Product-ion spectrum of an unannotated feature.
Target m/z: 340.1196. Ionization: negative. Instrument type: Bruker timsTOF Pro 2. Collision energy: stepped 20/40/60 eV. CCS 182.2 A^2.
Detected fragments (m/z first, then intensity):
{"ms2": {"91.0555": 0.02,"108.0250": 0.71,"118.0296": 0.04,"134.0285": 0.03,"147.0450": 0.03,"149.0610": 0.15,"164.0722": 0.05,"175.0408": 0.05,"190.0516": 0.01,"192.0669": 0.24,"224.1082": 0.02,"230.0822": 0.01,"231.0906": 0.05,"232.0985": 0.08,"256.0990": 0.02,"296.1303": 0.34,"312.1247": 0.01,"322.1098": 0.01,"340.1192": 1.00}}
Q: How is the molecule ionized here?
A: [M-H]-
Q: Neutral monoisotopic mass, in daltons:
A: 341.1263
Q: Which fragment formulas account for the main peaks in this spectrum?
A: 296.1303 C18H18NO3-; 192.0669 C10H10NO3-; 149.0610 C9H9O2-
Q: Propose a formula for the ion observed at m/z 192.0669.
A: C10H10NO3-
Q: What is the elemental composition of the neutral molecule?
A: C19H19NO5
Q: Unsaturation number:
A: 11
Q: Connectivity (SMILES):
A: CC1Oc2ccccc2OC1C(=O)NCCc1cccc(C(=O)O)c1
Q: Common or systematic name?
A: 3-{2-[(3-methyl-2,3-dihydro-1,4-benzodioxin-2-yl)formamido]ethyl}benzoic acid
